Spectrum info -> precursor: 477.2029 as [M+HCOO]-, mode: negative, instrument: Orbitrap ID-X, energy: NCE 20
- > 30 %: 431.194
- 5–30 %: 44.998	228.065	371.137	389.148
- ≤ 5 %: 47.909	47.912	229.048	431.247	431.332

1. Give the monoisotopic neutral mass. 432.2049
2. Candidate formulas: C24H30F2N2OS (0.0 ppm), C18H29F5N2O4 (-0.1 ppm), C16H26F2N8O4 (+0.4 ppm), C26H28N2O4 (-0.5 ppm), C20H34Cl2N4O2 (-2.7 ppm); 71 CHNOPSFCl formulas within 5 ppm
3. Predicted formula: C26H28N2O4
4. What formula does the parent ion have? C27H29N2O6-
5. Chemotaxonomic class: Phenylpropanoids and polyketides > Coumarins and derivatives
6. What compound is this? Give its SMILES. Cc1cc(=O)oc2cc(OC(C)C)c(CCC(=O)NCCc3c[nH]c4ccccc34)cc12
